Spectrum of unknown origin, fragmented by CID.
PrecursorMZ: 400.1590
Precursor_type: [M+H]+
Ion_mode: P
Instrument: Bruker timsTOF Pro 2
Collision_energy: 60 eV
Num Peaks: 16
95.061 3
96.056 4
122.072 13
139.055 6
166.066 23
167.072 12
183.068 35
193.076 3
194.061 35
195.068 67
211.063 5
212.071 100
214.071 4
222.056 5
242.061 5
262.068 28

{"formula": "C20H19F2N5O2", "smiles": "O=C(NC1CCc2ncnn2C1)c1ccccc1Nc1ccc(OC(F)F)cc1", "name": "2-{[4-(difluoromethoxy)phenyl]amino}-N-{5H,6H,7H,8H-[1,2,4]triazolo[1,5-a]pyridin-6-yl}benzamide"}
